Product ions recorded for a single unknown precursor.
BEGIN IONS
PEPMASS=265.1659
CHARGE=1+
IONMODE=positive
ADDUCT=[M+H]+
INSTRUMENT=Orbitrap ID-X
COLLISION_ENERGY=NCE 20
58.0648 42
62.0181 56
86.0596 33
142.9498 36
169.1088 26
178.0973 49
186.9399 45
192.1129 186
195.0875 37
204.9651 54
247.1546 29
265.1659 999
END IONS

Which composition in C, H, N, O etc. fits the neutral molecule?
C13H20N4O2
Write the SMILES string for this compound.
CN(C)C(=O)Cn1cc(NC(=O)C2CC2(C)C)cn1
